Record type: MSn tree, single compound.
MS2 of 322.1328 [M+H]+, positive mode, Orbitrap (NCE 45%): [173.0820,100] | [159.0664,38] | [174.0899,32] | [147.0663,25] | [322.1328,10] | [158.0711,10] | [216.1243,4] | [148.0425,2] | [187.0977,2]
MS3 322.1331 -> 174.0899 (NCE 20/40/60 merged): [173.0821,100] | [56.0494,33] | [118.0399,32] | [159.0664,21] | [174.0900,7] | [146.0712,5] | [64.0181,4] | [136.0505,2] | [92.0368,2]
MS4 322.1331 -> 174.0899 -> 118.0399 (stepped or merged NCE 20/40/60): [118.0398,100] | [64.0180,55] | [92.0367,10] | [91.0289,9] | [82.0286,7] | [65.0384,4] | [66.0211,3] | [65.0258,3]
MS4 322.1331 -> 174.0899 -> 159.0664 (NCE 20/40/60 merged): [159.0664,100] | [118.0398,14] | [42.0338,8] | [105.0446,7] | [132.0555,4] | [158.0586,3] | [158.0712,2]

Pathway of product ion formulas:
C14H20N5O2S+ -(C5H10NO2S)-> C9H10N4+ -(C3H6N)-> C6H4N3+
C14H20N5O2S+ -(C5H10NO2S)-> C9H10N4+ -(CH3)-> C8H7N4+
Composition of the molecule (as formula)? C14H19N5O2S
Inferred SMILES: CN(CC1CN(c2ncnc3[nH]ccc23)C1)S(=O)(=O)C1CC1
